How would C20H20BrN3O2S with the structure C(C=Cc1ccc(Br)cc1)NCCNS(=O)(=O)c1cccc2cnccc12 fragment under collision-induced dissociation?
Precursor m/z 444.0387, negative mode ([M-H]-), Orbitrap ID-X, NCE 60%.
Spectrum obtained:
**major (over 30%)** 78.9185 [Br-], 128.0504 [C9H6N-], 143.0611
